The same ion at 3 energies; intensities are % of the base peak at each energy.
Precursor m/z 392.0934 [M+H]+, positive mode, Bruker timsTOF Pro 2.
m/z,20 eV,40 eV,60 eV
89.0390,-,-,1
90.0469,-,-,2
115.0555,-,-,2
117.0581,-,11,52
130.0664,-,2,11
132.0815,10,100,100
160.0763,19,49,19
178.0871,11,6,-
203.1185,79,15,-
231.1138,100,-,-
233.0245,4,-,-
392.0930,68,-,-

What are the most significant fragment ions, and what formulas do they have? 203.1185 C12H15N2O+; 160.0763 C10H10NO+; 132.0815 C9H10N+; 130.0664 C9H8N+; 117.0581 C8H7N+
Molecular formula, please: C19H19Cl2N3O2
Candidate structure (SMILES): CN(CC(=O)Nc1c(Cl)cccc1Cl)C(=O)C1CCCc2cccnc21
Identify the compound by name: N-(2,6-dichlorophenyl)-2-[N-methyl-1-(5,6,7,8-tetrahydroquinolin-8-yl)formamido]acetamide
